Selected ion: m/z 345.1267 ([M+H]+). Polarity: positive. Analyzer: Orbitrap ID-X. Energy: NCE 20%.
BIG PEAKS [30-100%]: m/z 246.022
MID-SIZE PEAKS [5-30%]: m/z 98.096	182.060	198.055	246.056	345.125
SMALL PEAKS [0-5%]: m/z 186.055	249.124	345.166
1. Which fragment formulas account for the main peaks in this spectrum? 246.022 C12H8NO3S+; 182.060 C12H8NO+; 98.096 C6H12N+
2. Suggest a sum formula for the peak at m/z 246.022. C12H8NO3S+
3. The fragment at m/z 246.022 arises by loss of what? C6H13N
4. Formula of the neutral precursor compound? C18H20N2O3S
5. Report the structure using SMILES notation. CN1C(=O)c2cccc3c(S(=O)(=O)N4CCCCCC4)ccc1c23
6. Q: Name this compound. 6-(1-azepanylsulfonyl)-1-methylbenzo[cd]indol-2(1H)-one
